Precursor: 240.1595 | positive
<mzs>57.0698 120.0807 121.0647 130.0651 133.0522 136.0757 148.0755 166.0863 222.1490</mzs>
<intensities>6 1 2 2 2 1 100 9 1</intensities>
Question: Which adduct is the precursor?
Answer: [M+H]+
Question: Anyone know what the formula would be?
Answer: C13H21NO3
Question: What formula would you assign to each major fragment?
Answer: 166.0863 C9H12NO2+, 148.0755 C9H10NO+, 57.0698 C4H9+
Question: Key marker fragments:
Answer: 57.0698 = butyl cation
Question: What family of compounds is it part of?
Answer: Benzenoids > Benzene and substituted derivatives > Benzyl alcohols
Question: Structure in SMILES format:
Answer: CC(C)(C)NCC(O)c1ccc(O)c(CO)c1
Question: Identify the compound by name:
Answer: Salbutamol
Question: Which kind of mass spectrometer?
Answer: Orbitrap ID-X
Question: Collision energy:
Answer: NCE 30
